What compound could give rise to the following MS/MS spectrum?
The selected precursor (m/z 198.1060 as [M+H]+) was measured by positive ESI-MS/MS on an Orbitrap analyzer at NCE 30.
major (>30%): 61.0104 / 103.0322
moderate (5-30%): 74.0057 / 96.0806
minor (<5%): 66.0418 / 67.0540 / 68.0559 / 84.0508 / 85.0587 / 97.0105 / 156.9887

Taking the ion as [M+H]+, the neutral mass is 198.1060 - 1.0073 = 197.0987 Da.
Candidates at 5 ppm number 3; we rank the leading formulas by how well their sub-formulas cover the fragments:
C9H15N3S +0.3 ppm, 96%
C8H17ClFNO +2.3 ppm, 0%
C7H17FNO2P +3.2 ppm, 0%
Checked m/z 103.0322 again - fits C3H7N2S+ under C9H15N3S, nothing fits under C8H17ClFNO.
With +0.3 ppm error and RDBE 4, C9H15N3S fits the fragments better than the alternatives.
Working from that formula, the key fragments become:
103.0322 C3H7N2S+, loss of C6H9N
96.0806 C6H10N+, loss of C3H6N2S
74.0057 C2H4NS+, loss of C7H12N2
Output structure C#CC(C)(C)N1CN=C(SC)NC1, formula C9H15N3S.
